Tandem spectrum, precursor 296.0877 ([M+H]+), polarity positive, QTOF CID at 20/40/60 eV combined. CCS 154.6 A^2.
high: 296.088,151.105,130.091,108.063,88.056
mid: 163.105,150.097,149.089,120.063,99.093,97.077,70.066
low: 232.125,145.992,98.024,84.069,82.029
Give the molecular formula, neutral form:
C10H15F2N3O3S
Connectivity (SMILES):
O=S(=O)(Cc1ccon1)N1CCN(CC(F)F)CC1
Which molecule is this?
1-(2,2-difluoroethyl)-4-[(1,2-oxazol-3-yl)methanesulfonyl]piperazine
